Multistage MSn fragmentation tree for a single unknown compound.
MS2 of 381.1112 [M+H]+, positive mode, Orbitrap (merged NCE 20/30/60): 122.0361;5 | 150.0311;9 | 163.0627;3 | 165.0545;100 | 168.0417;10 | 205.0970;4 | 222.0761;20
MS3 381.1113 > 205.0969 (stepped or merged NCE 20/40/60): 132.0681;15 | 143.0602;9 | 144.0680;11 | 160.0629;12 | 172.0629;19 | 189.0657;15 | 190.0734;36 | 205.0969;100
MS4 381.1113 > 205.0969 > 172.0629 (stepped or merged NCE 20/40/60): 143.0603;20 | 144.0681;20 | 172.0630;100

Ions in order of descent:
C17H21N2O6S+ -(C6H8O4S)-> C11H13N2O2+ -(CH5O)-> C10H8N2O+
Candidate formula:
C17H20N2O6S
Anyone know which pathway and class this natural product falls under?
Amino acids and Peptides; β-lactams; Penicillins
Which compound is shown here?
methicillin
Resolved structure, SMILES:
COc1cccc(OC)c1C(=O)NC1C(=O)N2C1SC(C)(C)C2C(=O)O
